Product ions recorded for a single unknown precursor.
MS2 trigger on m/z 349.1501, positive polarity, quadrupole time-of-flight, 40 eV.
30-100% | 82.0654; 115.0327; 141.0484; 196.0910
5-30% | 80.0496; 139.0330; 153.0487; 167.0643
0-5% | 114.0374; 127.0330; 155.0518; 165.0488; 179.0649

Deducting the [M+H]+ adduct from the precursor gives 349.1501 - 1.0073 = 348.1428 Da.
Mass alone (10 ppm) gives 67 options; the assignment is C17H21FN4OS, error +2.3 ppm, RDBE 9.
Fragment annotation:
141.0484 C6H9N2S+, loss of C11H13FN2O
127.0330 C5H7N2S+, loss of C12H15FN2O
115.0327 C4H7N2S+, loss of C13H15FN2O
82.0654 C5H8N+, loss of C12H14FN3OS
80.0496 C5H6N+, loss of C12H16FN3OS
Proposed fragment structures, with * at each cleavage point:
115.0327 *N(*)c1ncc(C)s1
Formula C17H21FN4OS - structure Cc1cnc(N2CCN(CCC(=O)Nc3ccccc3F)CC2)s1.
